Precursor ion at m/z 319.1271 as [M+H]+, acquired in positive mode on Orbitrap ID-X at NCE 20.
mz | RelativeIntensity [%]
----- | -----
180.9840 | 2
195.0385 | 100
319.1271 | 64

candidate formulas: C16H21ClF2O2 (0.0 ppm), C17H19FN2OS (-1.2 ppm), C12H14N8O3 (+2.9 ppm); 26 CHNOPSFCl formulas within 5 ppm
formula: C17H19FN2OS
smiles: O=C(CCC1CCCC1)Nc1nc(-c2ccc(F)cc2)cs1
name: 3-cyclopentyl-N-[4-(4-fluorophenyl)-1,3-thiazol-2-yl]propanamide
